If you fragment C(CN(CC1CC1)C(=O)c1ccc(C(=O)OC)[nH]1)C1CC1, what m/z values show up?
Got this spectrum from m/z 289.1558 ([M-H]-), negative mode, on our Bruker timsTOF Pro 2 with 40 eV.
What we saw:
109.016: 17 / 118.029: 8 / 123.031: 35 / 124.040: 100 / 161.071: 11 / 179.047: 29 / 221.093: 18 / 289.156: 22
CCS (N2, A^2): 173.6
